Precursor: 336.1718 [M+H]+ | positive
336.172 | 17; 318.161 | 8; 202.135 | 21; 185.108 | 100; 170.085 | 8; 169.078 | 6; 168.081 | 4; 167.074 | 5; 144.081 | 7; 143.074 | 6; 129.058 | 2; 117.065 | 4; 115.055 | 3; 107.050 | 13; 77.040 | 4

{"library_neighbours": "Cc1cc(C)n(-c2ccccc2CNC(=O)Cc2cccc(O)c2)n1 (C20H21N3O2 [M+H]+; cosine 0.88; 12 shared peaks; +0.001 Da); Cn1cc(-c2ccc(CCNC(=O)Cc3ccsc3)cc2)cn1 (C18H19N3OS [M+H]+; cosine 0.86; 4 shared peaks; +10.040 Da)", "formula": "C20H21N3O2", "fragments": "318.161 C20H20N3O+, 202.135 C12H16N3+, 185.108 C12H13N2+, 170.085 C11H10N2+, 107.050 C7H7O+", "diagnostic_ions": "77.040 = phenyl", "groups": "amide, phenol, benzene ring, pyrazole", "smiles": "Cc1cc(C)n(-c2ccccc2CNC(=O)Cc2ccccc2O)n1", "instrument": "Bruker timsTOF Pro 2", "collision_energy": "stepped 20/40/60 eV", "ccs": "179.1"}
